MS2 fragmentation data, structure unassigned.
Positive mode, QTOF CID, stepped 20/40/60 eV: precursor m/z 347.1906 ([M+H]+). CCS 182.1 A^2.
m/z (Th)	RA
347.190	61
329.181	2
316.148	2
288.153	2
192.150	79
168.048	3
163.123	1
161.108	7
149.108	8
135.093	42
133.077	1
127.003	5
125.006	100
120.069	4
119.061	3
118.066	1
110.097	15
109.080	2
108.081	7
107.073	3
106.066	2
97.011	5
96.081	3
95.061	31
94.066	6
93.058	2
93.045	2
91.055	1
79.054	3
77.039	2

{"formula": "C18H26N4OS", "smiles": "Cc1ccsc1C(=O)N(C)CC1CCCN(C)C1c1cnn(C)c1"}
